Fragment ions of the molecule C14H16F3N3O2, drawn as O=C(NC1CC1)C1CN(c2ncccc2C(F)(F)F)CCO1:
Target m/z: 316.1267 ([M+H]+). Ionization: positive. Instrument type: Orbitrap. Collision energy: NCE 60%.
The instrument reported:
231.0739 100 C10H10F3N2O+
203.0788 83 C9H10F3N2+
169.0570 79 C8H7F2N2+
175.0477 72 C7H6F3N2+
85.0520 56 C4H7NO+
128.0304 39 C6H4F2N+
189.0632 36 C8H8F3N2+
155.0412 35 C7H5F2N2+
126.0348 28
187.0476 22 C8H6F3N2+
213.0632 19 C10H8F3N2+
163.0664 17 C9H8FN2+
